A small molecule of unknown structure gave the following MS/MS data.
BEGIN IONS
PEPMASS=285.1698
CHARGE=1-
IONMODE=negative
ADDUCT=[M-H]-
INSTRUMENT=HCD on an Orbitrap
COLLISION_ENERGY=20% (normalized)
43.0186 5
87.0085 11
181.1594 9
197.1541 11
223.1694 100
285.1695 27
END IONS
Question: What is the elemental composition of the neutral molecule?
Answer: C15H26O5
Question: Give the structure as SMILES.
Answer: CCCCCC=CCCCC(C(=O)O)C(O)CC(=O)O
